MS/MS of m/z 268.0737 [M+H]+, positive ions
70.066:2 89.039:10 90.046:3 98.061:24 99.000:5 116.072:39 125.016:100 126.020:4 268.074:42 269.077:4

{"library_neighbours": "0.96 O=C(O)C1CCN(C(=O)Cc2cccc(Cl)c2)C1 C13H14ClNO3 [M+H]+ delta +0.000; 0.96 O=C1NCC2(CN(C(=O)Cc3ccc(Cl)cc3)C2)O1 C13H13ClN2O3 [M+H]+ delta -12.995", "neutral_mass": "267.0662", "candidate_formulas": "C13H14ClNO3 (+0.8 ppm), C9H15FNO5P (-2.9 ppm), C9H15F2N3S2 (-4.2 ppm), C7H14F4NO3P (+6.3 ppm), C11H10F5NO (-6.9 ppm); 27 CHNOPSFCl formulas within 10 ppm", "formula": "C13H14ClNO3", "precursor_ion": "C13H15ClNO3+", "smiles": "O=C(O)C1CCN(C(=O)Cc2ccccc2Cl)C1", "instrument": "Bruker timsTOF Pro 2", "collision_energy": "stepped 20/40/60 eV", "ccs": "155.4"}
